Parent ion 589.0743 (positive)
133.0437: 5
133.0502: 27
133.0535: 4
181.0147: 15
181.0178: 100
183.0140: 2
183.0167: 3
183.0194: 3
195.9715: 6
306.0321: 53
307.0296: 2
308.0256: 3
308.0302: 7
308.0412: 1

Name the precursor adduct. [2M+Na]+. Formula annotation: C13H14ClNO2S. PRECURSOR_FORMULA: C26H28Cl2N2NaO4S2+. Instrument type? Bruker timsTOF Pro 2. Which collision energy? 40 eV. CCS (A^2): 228.6.
